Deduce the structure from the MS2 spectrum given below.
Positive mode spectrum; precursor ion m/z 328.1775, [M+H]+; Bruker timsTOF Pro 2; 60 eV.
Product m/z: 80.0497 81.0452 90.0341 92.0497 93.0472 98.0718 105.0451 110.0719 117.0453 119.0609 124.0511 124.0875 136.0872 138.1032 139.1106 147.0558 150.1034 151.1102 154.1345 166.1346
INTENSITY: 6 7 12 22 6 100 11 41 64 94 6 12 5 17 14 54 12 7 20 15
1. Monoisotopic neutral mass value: 327.1695
2. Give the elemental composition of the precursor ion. C17H22N5O2+
3. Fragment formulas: 147.0558 C8H7N2O+, 119.0609 C7H7N2+, 117.0453 C7H5N2+, 110.0719 C5H8N3+, 98.0718 C4H8N3+
4. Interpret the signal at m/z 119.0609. C7H7N2+
5. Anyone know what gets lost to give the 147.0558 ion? C9H15N3O
6. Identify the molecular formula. C17H21N5O2
7. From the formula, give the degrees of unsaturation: 10
8. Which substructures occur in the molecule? amide, nitrile, pyridine, pyrazole
9. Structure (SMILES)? Cc1ccn(CC(=O)Nc2cc(C(C)(C)C)nn2C)c(=O)c1C#N
